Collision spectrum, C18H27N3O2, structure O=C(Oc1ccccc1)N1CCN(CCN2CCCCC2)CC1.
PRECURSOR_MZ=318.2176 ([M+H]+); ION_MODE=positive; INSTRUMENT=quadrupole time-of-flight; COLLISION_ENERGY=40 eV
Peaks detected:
77.0385:2 84.0809:3 111.0921:12 112.1126:100 139.0872:18 164.0708:2 190.0869:12 233.1289:38
Collision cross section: 168.2
